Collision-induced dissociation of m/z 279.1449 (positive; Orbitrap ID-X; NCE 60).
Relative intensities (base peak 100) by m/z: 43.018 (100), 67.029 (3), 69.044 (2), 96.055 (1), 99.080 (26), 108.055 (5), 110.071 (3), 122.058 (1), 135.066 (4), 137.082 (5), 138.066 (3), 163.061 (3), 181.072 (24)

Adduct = [M+H]+
Neutral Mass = 278.1379
Formula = C13H18N4O3
Smiles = CC(=O)CCCCOc1nc(=O)n(C)c2ncn(C)c12
